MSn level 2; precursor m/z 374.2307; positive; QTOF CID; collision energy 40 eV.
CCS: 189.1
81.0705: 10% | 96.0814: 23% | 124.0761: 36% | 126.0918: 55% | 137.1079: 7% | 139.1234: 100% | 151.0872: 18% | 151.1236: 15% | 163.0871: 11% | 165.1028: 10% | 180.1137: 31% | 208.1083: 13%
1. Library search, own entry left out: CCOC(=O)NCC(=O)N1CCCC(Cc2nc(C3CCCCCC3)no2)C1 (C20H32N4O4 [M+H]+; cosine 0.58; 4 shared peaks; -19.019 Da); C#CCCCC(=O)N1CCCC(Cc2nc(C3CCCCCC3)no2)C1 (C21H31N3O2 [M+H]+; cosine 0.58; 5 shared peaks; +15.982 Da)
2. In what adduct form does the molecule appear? [M+H]+
3. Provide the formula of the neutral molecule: C18H27N7O2
4. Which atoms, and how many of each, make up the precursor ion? C18H28N7O2+
5. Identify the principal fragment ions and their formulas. 139.1234 C8H15N2+; 126.0918 C7H12NO+; 124.0761 C7H10NO+
6. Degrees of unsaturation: 9
7. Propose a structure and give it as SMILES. O=C(Cn1cnnn1)N1CCCC(Cc2nc(C3CCCCCC3)no2)C1
